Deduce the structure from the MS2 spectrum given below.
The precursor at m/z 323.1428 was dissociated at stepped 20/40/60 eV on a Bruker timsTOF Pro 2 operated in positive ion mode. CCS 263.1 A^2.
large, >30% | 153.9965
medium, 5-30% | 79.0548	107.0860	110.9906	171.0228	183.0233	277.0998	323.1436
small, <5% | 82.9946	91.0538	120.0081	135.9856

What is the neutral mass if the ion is [M+H]+? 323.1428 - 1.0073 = 322.1355 Da.
Accurate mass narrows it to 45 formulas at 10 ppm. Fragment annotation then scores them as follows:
C16H22N2O3S +1.3 ppm, 100%
C11H23ClN6OS +3.9 ppm, 98%
C10H23N6O2PS +4.5 ppm, 98%
Tied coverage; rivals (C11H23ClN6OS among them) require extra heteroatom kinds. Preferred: C16H22N2O3S, +1.3 ppm, RDBE 7.
Annotated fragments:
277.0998 C14H17N2O2S+, loss of ethanol (C2H6O)
153.9965 C6H4NO2S+, loss of C10H19NO
110.9906 C5H3OS+, loss of C11H20N2O2
107.0860 C8H11+, loss of C8H12N2O3S
79.0548 C6H7+, loss of C10H16N2O3S
Confirmed: CCOC1CC(NC(=O)c2cc(C(N)=O)cs2)C12CCCC2 (C16H22N2O3S).
Note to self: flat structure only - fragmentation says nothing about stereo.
